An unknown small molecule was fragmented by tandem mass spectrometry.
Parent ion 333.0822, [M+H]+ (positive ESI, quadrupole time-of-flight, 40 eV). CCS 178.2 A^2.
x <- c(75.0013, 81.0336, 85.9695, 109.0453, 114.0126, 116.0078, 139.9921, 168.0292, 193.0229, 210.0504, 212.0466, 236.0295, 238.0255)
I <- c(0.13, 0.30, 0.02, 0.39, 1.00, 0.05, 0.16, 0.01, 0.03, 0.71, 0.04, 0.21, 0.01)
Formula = C15H13FN4O2S
Smiles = O=C(NCc1ccco1)Nc1nnc(Cc2ccc(F)cc2)s1
